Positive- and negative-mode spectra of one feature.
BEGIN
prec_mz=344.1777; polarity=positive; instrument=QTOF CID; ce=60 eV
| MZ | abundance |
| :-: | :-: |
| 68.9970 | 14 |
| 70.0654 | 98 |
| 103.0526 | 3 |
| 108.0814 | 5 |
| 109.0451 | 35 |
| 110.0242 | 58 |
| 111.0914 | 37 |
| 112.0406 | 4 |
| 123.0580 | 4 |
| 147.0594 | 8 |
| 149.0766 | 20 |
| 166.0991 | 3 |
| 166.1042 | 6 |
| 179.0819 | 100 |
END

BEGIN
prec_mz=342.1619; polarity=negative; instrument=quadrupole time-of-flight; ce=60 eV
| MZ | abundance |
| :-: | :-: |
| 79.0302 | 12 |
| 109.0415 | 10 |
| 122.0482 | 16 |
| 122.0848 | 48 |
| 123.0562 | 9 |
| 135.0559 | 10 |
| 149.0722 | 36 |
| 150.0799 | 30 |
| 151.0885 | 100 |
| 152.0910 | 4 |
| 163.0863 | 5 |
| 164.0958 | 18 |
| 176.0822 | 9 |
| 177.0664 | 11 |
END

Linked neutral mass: 343.1704 from 344.1777 as [M+H]+; 343.1692 from 342.1619 as [M-H]-
FORMULA	C19H22FN3O2
FRAGMENTS	from the [M+H]+ precursor, 179.0819 C9H11N2O2+; 149.0766 C10H10F+; 111.0914 C6H11N2+; 109.0451 C7H6F+; 70.0654 C4H8N+
NAME	5-[3-(4-fluorophenyl)pyrrolidine-1-carbonyl]-6-methyl-2-(propan-2-yl)-3,4-dihydropyrimidin-4-one
SMILES	Cc1nc(C(C)C)[nH]c(=O)c1C(=O)N1CCC(c2ccc(F)cc2)C1
